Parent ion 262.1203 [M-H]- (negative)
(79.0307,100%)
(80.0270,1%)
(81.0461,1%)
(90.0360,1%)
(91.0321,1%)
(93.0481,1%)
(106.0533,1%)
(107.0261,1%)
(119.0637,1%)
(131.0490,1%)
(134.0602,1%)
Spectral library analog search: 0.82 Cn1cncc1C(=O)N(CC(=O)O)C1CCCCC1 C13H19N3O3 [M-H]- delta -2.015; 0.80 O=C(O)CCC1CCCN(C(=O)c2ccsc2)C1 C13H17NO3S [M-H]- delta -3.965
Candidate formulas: C10H18FN3O4 (-2.1 ppm), C13H17N3O3 (+2.2 ppm), C11H22NO4P (-4.1 ppm), C12H22ClNO3 (-4.7 ppm); 11 CHNOPSFCl formulas within 10 ppm
What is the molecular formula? C13H17N3O3
What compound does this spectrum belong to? 3-[1-(pyridazine-4-carbonyl)piperidin-3-yl]propanoic acid
Best-matching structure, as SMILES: O=C(O)CCC1CCCN(C(=O)c2ccnnc2)C1
MS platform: Bruker timsTOF Pro 2
Which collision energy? 60 eV
CCS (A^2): 161.1
